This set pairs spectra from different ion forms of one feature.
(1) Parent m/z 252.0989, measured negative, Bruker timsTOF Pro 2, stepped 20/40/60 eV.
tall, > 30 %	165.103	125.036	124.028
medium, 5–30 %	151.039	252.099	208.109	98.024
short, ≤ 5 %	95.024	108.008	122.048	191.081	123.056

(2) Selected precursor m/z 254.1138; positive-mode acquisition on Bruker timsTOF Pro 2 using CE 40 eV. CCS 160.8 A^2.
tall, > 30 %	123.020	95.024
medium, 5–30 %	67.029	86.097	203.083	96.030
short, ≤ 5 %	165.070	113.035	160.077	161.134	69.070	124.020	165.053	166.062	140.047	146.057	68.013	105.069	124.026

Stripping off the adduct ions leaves 253.1062 from 252.0989 as [M-H]-, 253.1065 from 254.1138 as [M+H]+.
What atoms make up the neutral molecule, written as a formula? C11H15N3O4. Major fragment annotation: from the [M-H]- precursor, 208.109 C10H14N3O2-, 125.036 C5H5N2O2-, 124.028 C5H4N2O2-, 98.024 C4H4NO2-, 95.024 C4H3N2O-. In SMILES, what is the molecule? CC(C)CC(NC(=O)c1ccc(=O)[nH]n1)C(=O)O.
